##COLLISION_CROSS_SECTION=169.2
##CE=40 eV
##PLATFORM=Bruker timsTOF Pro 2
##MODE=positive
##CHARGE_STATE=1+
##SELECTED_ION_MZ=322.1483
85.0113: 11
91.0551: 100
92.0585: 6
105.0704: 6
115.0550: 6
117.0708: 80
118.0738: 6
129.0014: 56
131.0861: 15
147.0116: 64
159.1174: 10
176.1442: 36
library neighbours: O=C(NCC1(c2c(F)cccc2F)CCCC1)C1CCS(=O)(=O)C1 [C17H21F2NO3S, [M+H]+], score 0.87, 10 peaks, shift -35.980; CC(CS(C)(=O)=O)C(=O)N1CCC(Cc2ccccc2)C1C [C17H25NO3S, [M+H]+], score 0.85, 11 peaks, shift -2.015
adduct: [M+H]+
formula: C17H23NO3S
precursor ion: C17H24NO3S+
diagnostic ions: 91.0551 = benzyl/tropylium
rdbe: 7
smiles: O=C(C1CCS(=O)(=O)C1)N1CCCC1CCc1ccccc1
